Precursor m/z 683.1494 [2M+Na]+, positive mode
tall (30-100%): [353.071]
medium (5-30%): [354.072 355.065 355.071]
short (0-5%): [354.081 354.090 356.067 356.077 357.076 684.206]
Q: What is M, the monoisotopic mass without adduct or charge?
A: 330.0805
Q: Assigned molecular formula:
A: C14H19ClN2O3S
Q: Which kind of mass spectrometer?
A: Bruker timsTOF Pro 2
Q: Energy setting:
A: 20 eV
Q: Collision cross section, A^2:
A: 240.8
